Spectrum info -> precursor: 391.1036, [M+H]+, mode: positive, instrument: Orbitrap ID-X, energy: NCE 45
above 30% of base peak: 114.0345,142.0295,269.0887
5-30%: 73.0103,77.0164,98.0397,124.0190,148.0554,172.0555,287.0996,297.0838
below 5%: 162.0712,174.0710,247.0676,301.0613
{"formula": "C18H16F2N4O2S", "groups": "amide; thioether; benzene ring; pyridine; aryl fluoride", "smiles": "O1CC2CSC(N)=NC2(c2cc(NC(=O)c3ccc(F)cn3)ccc2F)C1"}
